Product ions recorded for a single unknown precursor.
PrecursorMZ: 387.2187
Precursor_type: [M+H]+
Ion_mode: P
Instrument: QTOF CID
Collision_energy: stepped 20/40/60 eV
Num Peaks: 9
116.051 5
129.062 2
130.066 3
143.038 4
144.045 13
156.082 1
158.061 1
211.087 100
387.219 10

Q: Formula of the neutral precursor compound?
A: C24H26N4O
Q: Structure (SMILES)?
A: N#CCCCn1cc(C(=O)N2CCN(Cc3ccccc3)CC2)c2ccccc21
